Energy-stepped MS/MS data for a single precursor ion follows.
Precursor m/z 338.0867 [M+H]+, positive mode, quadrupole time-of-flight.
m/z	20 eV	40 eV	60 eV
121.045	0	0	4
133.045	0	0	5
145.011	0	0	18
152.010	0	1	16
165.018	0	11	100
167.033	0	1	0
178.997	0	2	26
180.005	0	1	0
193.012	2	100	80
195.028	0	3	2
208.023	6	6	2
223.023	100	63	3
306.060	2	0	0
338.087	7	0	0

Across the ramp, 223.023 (C11H8FO2S+) is the base peak at the low end and 165.018 (C9H6FS+) at the high end.
Fragments	223.023 C11H8FO2S+; 193.012 C10H6FOS+; 178.997 C9H4FOS+; 165.018 C9H6FS+
Formula	C16H16FNO4S
Smiles	COC(=O)c1sc2cccc(F)c2c1CNC(=O)C1CCCO1
